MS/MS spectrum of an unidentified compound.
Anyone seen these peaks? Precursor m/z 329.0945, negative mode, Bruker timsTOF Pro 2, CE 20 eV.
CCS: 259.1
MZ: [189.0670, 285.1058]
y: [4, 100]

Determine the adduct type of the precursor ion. [M-H]-. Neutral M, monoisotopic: 330.1016. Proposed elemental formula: C17H15FN2O4. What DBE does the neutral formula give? 11. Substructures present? carboxylic acid; amide; benzene ring; aryl fluoride. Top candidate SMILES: O=C(O)CC(=O)NCc1cccc(NC(=O)c2cccc(F)c2)c1.
